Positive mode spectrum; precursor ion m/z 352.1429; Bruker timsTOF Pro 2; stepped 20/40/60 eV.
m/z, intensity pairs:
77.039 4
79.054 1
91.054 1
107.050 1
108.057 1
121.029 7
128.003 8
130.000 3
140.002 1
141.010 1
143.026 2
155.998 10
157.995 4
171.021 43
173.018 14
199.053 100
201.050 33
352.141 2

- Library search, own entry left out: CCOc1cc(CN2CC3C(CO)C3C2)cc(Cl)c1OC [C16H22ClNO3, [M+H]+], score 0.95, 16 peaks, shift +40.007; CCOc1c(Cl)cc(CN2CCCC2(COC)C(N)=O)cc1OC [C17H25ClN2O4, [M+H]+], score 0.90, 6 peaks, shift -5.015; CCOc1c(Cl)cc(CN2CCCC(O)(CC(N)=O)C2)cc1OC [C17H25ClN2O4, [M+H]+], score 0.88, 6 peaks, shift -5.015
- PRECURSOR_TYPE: [M+H]+
- Identify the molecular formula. C17H22ClN3O3
- Assign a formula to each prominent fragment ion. 199.053 C10H12ClO2+, 171.021 C8H8ClO2+, 121.029 C7H5O2+, 77.039 C6H5+
- Proposed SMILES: OC1CC(NCc2cc(Cl)c(OC)c(OCC)c2)C1n1cccn1
